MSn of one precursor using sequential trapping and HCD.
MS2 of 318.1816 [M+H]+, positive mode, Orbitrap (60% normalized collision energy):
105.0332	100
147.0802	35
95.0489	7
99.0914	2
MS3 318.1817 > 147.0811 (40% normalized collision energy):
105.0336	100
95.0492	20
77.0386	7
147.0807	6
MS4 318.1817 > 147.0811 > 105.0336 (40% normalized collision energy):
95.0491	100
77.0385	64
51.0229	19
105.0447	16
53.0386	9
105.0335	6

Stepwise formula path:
C17H24N3O3+ -(C7H13N3O2)-> C10H11O+ -(C3H6)-> C7H5O+
What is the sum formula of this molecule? C17H23N3O3
Proposed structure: NC(=O)CN1CCN(C(=O)C2(c3ccccc3)CCCO2)CC1
